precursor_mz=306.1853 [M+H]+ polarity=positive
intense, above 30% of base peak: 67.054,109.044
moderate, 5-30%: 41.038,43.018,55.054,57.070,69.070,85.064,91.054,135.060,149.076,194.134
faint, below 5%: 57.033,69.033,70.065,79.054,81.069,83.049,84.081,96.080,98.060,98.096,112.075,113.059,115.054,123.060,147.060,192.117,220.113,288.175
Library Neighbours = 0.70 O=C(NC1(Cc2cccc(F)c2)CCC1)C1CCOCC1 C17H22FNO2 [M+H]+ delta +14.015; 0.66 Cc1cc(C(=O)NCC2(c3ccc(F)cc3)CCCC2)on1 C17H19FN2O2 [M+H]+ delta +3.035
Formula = C18H24FNO2
Diagnostic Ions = 109.044 = fluorobenzyl, 91.054 = benzyl/tropylium, 57.070 = butyl cation
Smiles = O=C(C1CCOCC1)N1CCCCC(c2ccc(F)cc2)C1
Instrument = Orbitrap ID-X
Collision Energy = 60% (normalized)
